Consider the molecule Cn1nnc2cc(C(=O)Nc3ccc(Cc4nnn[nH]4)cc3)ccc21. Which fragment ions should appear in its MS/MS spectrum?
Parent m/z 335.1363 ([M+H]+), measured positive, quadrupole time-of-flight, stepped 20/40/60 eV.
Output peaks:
77.039 | 5 C6H5+ / 78.034 | 3 / 104.050 | 39 C7H6N+ / 105.033 | 3 C7H5O+ / 117.021 | 11 / 132.045 | 51 C8H6NO+ / 133.064 | 4 / 160.051 | 100 C8H6N3O+ / 265.109 | 37 C15H13N4O+ / 335.136 | 4 C16H15N8O+
